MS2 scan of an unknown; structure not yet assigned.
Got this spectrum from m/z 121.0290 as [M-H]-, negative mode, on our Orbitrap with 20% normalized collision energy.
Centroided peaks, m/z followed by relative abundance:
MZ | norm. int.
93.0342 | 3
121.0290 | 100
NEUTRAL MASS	122.0368
FORMULA	C7H6O2
RDBE	5
SMILES	O=Cc1cccc(O)c1
NAME	3-hydroxybenzaldehyde
